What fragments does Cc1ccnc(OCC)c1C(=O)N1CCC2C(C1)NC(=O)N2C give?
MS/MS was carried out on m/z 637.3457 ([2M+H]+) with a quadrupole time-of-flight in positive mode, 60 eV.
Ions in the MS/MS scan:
mz,intensity,formula
136.0402,100,C7H6NO2+
156.1142,10,C7H14N3O+
164.0714,72,C9H10NO2+
184.1451,4,
Collision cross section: 244.6
